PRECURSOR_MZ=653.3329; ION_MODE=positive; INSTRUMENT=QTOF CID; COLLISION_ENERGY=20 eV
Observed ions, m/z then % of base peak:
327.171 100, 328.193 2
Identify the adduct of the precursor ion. [2M+H]+
State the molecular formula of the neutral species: C19H22N2O3
Fragment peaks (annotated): 327.171 C19H23N2O3+
